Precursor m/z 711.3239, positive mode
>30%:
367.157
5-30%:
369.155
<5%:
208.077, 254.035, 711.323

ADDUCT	[2M+Na]+
FORMULA	C18H24N4OS
FRAGMENTS	367.157 C18H24N4NaOS+; 208.077 C9H15NNaOS+
RDBE	9
SMILES	Cc1ccccc1-n1cnnc1SCC(=O)N1CC(C)CC(C)C1
INSTRUMENT	Bruker timsTOF Pro 2
COLLISION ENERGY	stepped 20/40/60 eV
CCS	273.4
